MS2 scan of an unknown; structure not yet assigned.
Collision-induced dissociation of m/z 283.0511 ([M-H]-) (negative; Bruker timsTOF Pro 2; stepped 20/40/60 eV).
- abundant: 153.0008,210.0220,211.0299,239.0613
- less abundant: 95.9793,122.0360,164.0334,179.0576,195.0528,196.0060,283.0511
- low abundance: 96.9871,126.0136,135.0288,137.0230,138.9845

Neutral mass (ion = [M-H]-): 283.0511 + 1.0073 = 284.0584 Da.
Tolerance 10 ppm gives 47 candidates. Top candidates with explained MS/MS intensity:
C9H10FN6O2P -1.1 ppm, 96%
C10H12N4O4S +1.6 ppm, 100%
C8H14FN2O6P +3.6 ppm, 88%
C8H17N2O5PS -4.2 ppm, 92%
C5H12F4N4O3S +6.2 ppm, 93%
Taking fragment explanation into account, C10H12N4O4S ranks highest (+1.6 ppm; RDBE 7).
Explaining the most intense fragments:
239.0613 C9H11N4O2S-, loss of carbon dioxide (CO2)
211.0299 C7H7N4O2S-, loss of C3H4O2
179.0576 C7H7N4O2-, loss of C3H4O2S
Cleaved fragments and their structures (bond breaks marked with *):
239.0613 *C(C)Sc1nc2c([nH]1)c(=O)n(C)c(=O)n2C
211.0299 *Sc1nc2c([nH]1)c(=O)n(C)c(=O)n2C
179.0576 *c1nc2c([nH]1)c(=O)n(C)c(=O)n2C
In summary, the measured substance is CC(Sc1nc2c([nH]1)c(=O)n(C)c(=O)n2C)C(=O)O, of composition C10H12N4O4S.
